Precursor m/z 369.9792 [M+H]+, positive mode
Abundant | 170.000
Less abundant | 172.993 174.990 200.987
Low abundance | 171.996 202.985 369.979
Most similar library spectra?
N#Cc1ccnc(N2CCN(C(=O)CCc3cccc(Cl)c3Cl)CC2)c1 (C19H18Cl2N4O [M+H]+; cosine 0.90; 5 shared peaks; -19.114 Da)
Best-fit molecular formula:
C12H8Cl2F3N3OS
What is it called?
3-(2,3-dichlorophenyl)-N-[5-(trifluoromethyl)-1,3,4-thiadiazol-2-yl]propanamide
Tentative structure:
O=C(CCc1cccc(Cl)c1Cl)Nc1nnc(C(F)(F)F)s1
Which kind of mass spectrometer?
Bruker timsTOF Pro 2
CE:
20 eV
CCS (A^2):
165.2
